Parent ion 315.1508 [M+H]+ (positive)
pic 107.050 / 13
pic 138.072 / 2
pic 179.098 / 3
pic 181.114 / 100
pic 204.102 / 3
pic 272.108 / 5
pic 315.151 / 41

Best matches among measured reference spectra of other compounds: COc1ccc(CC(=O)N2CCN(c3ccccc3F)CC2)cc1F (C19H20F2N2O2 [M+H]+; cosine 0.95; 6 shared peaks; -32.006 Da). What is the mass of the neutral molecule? 314.1431. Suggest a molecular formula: C18H19FN2O2. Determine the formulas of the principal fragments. 272.108 C16H15FNO2+; 181.114 C10H14FN2+; 179.098 C10H12FN2+. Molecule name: 1-[4-(2-fluorophenyl)piperazin-1-yl]-2-(4-hydroxyphenyl)ethan-1-one. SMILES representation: O=C(Cc1ccc(O)cc1)N1CCN(c2ccccc2F)CC1. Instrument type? Bruker timsTOF Pro 2. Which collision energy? 20 eV. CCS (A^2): 177.8.
